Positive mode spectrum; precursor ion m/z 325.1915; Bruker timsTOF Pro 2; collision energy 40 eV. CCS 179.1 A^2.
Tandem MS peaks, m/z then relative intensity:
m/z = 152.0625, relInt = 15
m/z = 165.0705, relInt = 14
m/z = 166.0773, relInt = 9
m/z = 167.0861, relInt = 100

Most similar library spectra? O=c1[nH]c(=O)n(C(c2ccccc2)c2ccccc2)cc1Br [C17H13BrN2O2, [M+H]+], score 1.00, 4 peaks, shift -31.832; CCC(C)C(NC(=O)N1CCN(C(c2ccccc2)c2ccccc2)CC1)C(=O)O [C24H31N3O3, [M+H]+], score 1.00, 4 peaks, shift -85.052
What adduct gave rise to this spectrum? [M+H]+
What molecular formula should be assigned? C20H24N2O2
What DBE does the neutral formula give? 10
Structure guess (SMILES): CC(C(=O)O)N1CCN(C(c2ccccc2)c2ccccc2)CC1
